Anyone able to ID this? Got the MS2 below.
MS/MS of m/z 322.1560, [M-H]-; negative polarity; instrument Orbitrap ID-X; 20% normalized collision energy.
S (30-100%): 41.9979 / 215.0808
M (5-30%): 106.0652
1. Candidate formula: C19H21N3O2
2. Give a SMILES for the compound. c1cc2cc(C(O)CNC(=O)Nc3ccccc3C)ccc2n1C
